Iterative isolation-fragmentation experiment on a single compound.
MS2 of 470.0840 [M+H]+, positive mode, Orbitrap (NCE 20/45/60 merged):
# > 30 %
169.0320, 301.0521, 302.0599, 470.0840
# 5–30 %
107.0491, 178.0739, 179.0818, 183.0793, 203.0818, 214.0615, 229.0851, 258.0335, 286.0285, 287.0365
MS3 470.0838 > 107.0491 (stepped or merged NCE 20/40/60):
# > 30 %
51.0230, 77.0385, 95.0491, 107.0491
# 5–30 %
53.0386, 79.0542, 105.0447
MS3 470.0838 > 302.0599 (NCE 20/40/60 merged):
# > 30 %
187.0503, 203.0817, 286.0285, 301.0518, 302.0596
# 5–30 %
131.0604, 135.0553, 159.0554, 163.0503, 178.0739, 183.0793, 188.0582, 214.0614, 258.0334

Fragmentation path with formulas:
C22H20N3O5S2+ -(C15H13N3O4S2)-> C7H7O+
Formula	C22H19N3O5S2
Smiles	COc1cc2ncn(-c3cc(OCc4ccccc4S(C)(=O)=O)c(C#N)s3)c2cc1OC
